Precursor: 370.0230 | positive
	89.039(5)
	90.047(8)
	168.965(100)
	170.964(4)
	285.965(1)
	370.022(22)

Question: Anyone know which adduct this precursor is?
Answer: [M+H]+
Question: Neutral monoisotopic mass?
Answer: 369.0147
Question: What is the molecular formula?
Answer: C14H16BrN3O2S
Question: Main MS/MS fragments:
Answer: 168.965 C7H6Br+, 90.047 C7H6+, 89.039 C7H5+
Question: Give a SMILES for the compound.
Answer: O=c1[nH]nc(SCc2ccc(Br)cc2)n1CC1CCCO1
Question: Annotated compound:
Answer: 3-{[(4-bromophenyl)methyl]sulfanyl}-4-[(oxolan-2-yl)methyl]-4,5-dihydro-1H-1,2,4-triazol-5-one
Question: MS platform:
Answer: Bruker timsTOF Pro 2
Question: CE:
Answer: stepped 20/40/60 eV
Question: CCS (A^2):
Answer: 168.5
